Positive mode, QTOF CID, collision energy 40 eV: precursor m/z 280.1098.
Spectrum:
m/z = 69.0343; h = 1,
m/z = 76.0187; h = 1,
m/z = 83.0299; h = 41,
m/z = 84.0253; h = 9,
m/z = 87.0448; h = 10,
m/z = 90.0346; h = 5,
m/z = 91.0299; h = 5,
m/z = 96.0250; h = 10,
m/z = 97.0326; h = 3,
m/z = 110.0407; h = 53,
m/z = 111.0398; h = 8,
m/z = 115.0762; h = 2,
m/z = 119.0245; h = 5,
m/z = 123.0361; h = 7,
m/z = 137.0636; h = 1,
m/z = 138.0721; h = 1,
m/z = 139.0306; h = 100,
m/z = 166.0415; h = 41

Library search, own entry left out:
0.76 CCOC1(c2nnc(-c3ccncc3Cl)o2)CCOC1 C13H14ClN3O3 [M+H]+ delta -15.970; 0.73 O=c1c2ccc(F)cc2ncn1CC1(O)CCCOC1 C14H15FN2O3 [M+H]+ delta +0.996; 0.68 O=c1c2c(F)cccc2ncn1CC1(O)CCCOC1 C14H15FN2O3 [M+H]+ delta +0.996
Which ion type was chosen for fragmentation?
[M+H]+
Formulas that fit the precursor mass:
C13H14FN3O3 (+2.2 ppm), C8H15ClFN7O (+5.2 ppm), C16H13N3O2 (+6.3 ppm), C11H11F2N7 (-6.7 ppm), C13H17ClF3N (+8.5 ppm); 26 CHNOPSFCl formulas within 10 ppm
From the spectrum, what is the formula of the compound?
C13H14FN3O3
Peak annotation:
166.0415 C7H5FN3O+; 96.0250 C5H3FN+; 87.0448 C4H7O2+
Compound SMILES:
c1(C2(OCC)CCOC2)nnc(-c2ccncc2F)o1
